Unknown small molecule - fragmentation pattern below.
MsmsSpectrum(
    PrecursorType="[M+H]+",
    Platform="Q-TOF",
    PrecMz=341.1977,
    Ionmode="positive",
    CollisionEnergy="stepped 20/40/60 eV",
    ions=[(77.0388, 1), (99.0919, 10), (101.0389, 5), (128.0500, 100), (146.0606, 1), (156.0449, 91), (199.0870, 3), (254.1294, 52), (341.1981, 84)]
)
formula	C19H24N4O2
smiles	CC(C)NC(=O)CN1CCN(C(=O)c2cncc3ccccc23)CC1
